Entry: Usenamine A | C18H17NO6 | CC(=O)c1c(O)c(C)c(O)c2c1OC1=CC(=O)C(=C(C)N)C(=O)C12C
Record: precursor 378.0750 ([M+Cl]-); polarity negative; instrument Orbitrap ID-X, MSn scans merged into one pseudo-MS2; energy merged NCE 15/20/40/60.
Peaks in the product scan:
82.029 Th / 10
231.065 Th / 5
298.108 Th / 3
301.072 Th / 3
312.050 Th / 49
327.075 Th / 29
342.098 Th / 100
